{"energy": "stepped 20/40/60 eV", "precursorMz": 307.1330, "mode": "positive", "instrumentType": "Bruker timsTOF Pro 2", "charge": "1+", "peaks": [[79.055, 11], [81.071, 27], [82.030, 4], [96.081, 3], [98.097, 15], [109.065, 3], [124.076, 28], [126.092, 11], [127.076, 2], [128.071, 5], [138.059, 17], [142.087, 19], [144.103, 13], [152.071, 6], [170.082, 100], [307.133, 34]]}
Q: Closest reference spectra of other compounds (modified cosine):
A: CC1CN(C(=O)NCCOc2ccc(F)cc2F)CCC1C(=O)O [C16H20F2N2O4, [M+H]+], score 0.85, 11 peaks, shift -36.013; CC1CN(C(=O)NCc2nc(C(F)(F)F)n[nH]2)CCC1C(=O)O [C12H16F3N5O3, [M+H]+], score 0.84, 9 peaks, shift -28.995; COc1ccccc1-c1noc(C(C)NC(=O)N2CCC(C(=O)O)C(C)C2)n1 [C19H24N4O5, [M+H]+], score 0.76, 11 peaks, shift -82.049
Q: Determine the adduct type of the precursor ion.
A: [M+H]+
Q: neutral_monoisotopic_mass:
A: 306.1249
Q: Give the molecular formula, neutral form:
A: C12H22N2O5S
Q: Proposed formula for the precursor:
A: C12H23N2O5S+
Q: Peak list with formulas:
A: 170.082 C8H12NO3+; 144.103 C7H14NO2+; 142.087 C7H12NO2+; 138.059 C4H12NO2S+; 126.092 C7H12NO+; 124.076 C7H10NO+; 98.097 C6H12N+; 81.071 C6H9+
Q: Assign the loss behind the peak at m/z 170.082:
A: C4H11NO2S
Q: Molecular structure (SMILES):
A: CC1CN(C(=O)NCC(C)S(C)(=O)=O)CCC1C(=O)O
